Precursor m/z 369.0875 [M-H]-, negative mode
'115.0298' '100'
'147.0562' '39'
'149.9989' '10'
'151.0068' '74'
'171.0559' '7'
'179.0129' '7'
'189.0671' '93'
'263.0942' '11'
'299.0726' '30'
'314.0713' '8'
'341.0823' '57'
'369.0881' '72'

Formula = C17H15ClN6O2
Fragments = 263.0942 C15H11N4O-, 189.0671 C10H9N2O2-, 179.0129 C7H4ClN4-, 171.0559 C10H7N2O-, 147.0562 C8H7N2O-
Smiles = CC(=O)Nc1cc(NC(=O)c2ccc(-n3cnnn3)cc2Cl)ccc1C
Instrument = Bruker timsTOF Pro 2
Collision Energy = stepped 20/40/60 eV
Ccs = 193.4
